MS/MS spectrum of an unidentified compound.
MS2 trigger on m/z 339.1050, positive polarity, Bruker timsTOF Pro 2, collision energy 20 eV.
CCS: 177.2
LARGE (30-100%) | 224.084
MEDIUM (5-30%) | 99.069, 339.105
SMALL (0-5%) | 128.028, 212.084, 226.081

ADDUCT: [M+H]+
NEUTRAL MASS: 338.0968
PRECURSOR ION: C15H20ClN4OS+
FRAGMENTS: 224.084 C12H15ClNO+
FORMULA: C15H19ClN4OS
RDBE: 8
GROUPS: secondary amine, tertiary amine, benzene ring, morpholine, aryl chloride
SMILES: CN1CCOC(C(NCc2csnn2)c2ccc(Cl)cc2)C1
